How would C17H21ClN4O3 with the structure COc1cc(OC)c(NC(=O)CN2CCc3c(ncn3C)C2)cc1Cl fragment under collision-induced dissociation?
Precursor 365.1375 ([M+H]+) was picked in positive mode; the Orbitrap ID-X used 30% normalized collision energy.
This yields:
109.0760 [100]
121.0761 [7]
150.1026 [18]
200.0473 [19]
257.0689 [7]
